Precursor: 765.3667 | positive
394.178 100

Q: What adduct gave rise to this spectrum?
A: [2M+Na]+
Q: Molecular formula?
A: C25H25NO2
Q: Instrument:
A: Bruker timsTOF Pro 2
Q: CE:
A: 40 eV
Q: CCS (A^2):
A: 280.3
